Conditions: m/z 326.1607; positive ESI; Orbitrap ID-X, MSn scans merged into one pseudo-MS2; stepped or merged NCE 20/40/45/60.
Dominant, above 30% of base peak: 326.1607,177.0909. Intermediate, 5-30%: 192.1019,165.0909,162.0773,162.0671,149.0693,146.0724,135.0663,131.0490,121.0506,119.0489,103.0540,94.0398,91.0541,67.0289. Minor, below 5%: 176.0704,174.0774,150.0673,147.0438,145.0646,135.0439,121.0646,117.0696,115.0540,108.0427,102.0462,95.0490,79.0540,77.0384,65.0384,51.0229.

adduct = [M+H]+
formula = C17H19N5O2
fragments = 177.0909 C11H13O2+, 165.0909 C10H13O2+, 162.0773 C7H8N5+, 146.0724 C10H10O+, 103.0540 C8H7+
diagnostic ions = 91.0541 = benzyl/tropylium
smiles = c1(C)nnc2c(N3CCc4cc(OC)c(OC)cc4C3)nccn12
